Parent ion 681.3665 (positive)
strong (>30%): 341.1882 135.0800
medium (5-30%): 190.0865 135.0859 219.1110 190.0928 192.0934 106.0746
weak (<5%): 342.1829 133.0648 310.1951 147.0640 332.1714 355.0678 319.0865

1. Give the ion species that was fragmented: [2M+H]+
2. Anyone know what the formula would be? C20H24N2O3
3. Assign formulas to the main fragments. 219.1110 C12H15N2O2+, 190.0865 C11H12NO2+, 135.0800 C9H11O+, 133.0648 C9H9O+
4. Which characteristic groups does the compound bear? methoxy, urea, benzene ring, pyrrolidine
5. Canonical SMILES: COc1cc(C)ccc1CNC(=O)N1CCC(Oc2ccccc2)C1
6. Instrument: Bruker timsTOF Pro 2
7. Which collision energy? stepped 20/40/60 eV
8. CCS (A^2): 248.3
